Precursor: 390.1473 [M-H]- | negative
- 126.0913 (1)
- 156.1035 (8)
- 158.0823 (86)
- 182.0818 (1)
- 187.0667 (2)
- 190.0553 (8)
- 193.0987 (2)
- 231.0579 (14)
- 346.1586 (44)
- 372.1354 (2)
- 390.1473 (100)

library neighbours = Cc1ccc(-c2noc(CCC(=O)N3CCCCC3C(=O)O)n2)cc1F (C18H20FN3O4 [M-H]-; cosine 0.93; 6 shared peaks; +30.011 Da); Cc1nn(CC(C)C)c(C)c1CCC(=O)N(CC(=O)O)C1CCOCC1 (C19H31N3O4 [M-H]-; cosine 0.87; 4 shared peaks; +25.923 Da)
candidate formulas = C19H22FN3O5 (+0.6 ppm), C12H25ClF3N7S (+3.3 ppm), C21H24F2NO2P (+8.4 ppm), C15H32F2NO2PS2 (-8.8 ppm), C21H27Cl2N3 (-9.3 ppm); 113 CHNOPSFCl formulas within 10 ppm
formula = C19H22FN3O5
fragments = 346.1586 C18H21FN3O3-; 231.0579 C12H8FN2O2-; 190.0553 C10H7FN2O-; 158.0823 C7H12NO3-; 156.1035 C8H14NO2-
groups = carboxylic acid, amide, benzene ring, aryl fluoride
smiles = Cc1ccc(-c2noc(CCC(=O)N(CC(=O)O)C3CCOCC3)n2)cc1F
name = 2-{3-[3-(3-fluoro-4-methylphenyl)-1,2,4-oxadiazol-5-yl]-N-(oxan-4-yl)propanamido}acetic acid
instrument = Bruker timsTOF Pro 2
collision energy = 20 eV
ccs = 205.3
